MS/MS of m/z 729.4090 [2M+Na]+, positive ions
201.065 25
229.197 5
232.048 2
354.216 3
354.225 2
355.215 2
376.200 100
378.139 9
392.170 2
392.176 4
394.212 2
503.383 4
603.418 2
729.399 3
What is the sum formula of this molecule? C21H27N3O2. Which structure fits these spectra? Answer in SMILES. CCc1c(C(=O)N2C(C)CC(c3ccccc3)C2C)[nH]c(C)c1C(N)=O. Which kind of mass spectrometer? Bruker timsTOF Pro 2. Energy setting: 20/40/60 eV combined. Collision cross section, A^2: 270.9.
